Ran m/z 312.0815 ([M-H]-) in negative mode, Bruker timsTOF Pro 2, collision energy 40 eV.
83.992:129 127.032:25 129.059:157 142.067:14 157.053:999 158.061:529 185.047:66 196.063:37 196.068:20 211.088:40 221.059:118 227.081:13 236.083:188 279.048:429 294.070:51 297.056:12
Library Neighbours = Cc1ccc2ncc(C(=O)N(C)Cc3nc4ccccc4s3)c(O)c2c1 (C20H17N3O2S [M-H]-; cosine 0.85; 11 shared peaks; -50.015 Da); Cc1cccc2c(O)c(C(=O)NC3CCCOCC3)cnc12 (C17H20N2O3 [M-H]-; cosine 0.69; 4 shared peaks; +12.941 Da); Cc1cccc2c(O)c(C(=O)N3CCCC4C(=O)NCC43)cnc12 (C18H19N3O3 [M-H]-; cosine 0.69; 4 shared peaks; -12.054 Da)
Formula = C16H15N3O2S
Precursor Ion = C16H14N3O2S-
Fragments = 279.048 C15H9N3OS-, 158.061 C10H8NO-, 157.053 C10H7NO-
Groups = amide, benzene ring, pyridine, thiazole
Smiles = Cc1cccc2c(O)c(C(=O)N(C)Cc3nccs3)cnc12
